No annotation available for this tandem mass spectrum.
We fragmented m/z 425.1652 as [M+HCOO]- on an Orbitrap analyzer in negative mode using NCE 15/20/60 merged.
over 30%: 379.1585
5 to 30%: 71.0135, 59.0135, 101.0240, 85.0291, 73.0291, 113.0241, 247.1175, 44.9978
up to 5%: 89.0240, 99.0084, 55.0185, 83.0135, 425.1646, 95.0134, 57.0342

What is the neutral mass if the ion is [M+HCOO]-? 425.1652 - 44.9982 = 380.1670 Da.
For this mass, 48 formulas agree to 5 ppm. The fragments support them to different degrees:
C13H20N10O4 +0.3 ppm, 100%
C17H29FO6S +0.3 ppm, 100%
C15H23F3N4O4 -0.4 ppm, 100%
C13H28N6O3S2 +1.5 ppm, 100%
C16H28O10 -3.3 ppm, 100%
Tied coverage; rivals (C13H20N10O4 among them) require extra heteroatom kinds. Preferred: C16H28O10, -3.3 ppm, RDBE 3.
Given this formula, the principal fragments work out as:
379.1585 C16H27O10-, loss of formic acid from the adduct (CH2O2)
101.0240 C4H5O3-, loss of C13H24O9
85.0291 C4H5O2-, loss of C13H24O10
71.0135 C3H3O2-, loss of C14H26O10
59.0135 C2H3O2-, loss of C15H26O10; acetate or sugar cross-ring ion
Taken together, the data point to C=CC(C)(C)OC1OC(COC2OCC(O)(CO)C2O)C(O)C(O)C1O (C16H28O10).
Natural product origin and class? Terpenoids / Monoterpenoids / Acyclic monoterpenoids
Which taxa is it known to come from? Glehnia littoralis
